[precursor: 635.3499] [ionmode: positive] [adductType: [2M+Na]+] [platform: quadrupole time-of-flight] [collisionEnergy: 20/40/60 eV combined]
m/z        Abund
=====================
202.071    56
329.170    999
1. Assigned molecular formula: C14H22N6O2
2. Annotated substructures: urea; morpholine
3. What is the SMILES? O=C(NCc1nnnn1CC1CC1)N1CCOCC1C1CC1
4. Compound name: 3-cyclopropyl-N-{[1-(cyclopropylmethyl)-1H-1,2,3,4-tetrazol-5-yl]methyl}morpholine-4-carboxamide
